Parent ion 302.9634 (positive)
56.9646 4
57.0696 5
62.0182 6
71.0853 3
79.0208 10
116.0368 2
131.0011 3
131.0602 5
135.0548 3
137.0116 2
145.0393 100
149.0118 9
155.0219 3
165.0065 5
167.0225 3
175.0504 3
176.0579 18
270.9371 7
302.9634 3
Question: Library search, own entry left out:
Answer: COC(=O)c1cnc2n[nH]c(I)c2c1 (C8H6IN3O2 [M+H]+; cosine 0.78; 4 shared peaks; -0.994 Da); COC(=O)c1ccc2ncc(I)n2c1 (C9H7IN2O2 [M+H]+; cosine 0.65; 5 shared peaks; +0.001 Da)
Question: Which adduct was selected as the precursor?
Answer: [M+H]+
Question: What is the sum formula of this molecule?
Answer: C9H7IN2O2
Question: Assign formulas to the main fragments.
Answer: 270.9371 C8H4IN2O+; 176.0579 C9H8N2O2+; 145.0393 C8H5N2O+; 131.0602 C8H7N2+
Question: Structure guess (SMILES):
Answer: COC(=O)c1cccc2n[nH]c(I)c12
Question: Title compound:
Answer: Methyl 3-iodo-1H-indazole-4-carboxylate
Question: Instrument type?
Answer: Orbitrap ID-X
Question: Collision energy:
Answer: 45% (normalized)
